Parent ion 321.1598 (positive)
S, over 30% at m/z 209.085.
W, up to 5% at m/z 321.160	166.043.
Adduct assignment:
[M+H]+
exact_mass_neutral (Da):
320.1516
Which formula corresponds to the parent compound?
C15H21ClN6
Ion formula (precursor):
C15H22ClN6+
Formula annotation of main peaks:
209.085 C11H14ClN2+
The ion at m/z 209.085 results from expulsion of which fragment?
C4H8N4
What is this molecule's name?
1-(3-chlorophenyl)-4-[(1-propyl-1H-1,2,3,4-tetrazol-5-yl)methyl]piperazine
Proposed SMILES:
CCCn1nnnc1CN1CCN(c2cccc(Cl)c2)CC1
Instrument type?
Bruker timsTOF Pro 2
Which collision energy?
20 eV
Collision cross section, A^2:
175.2
